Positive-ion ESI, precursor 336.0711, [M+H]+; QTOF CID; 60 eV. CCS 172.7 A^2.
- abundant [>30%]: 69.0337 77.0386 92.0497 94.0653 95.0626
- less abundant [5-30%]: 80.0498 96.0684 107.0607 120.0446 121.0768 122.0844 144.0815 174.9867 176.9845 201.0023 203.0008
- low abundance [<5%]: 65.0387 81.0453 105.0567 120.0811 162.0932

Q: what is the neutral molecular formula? C15H18BrN3O
Any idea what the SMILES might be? Cc1nn(C(C)CC(=O)Nc2ccccc2)c(C)c1Br
